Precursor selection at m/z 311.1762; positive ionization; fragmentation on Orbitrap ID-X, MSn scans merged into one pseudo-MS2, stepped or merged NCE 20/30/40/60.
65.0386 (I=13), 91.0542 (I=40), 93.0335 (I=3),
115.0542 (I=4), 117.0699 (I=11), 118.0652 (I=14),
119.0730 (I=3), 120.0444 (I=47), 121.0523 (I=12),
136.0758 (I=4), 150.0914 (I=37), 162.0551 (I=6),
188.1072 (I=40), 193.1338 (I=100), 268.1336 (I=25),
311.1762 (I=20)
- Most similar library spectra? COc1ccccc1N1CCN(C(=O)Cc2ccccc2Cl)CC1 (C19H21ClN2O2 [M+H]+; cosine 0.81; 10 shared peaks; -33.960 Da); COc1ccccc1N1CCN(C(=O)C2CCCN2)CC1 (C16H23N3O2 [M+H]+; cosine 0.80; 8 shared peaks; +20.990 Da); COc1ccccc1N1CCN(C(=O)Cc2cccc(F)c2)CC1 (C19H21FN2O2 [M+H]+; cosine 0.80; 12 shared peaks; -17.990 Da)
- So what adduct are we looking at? [M+H]+
- Proposed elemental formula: C19H22N2O2
- Diagnostic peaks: 91.0542 = benzyl/tropylium
- Name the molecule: PTGR2-IN-1
- Compound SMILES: COc1ccccc1N1CCN(C(=O)Cc2ccccc2)CC1
